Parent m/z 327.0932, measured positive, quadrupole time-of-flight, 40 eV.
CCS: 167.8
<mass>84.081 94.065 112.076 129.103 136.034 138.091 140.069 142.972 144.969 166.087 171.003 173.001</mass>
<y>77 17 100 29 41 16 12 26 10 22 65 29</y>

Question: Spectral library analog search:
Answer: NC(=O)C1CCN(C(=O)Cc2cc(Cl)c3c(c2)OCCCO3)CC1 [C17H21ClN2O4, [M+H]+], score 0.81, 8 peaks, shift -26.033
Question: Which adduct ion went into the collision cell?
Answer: [M+H]+
Question: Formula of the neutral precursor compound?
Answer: C15H19ClN2O2S
Question: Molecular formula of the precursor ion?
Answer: C15H20ClN2O2S+
Question: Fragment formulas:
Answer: 171.003 C8H8ClS+; 112.076 C6H10NO+; 84.081 C5H10N+
Question: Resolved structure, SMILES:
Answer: C(C)(Sc1cccc(Cl)c1)C(=O)N1CCCC(C(N)=O)C1
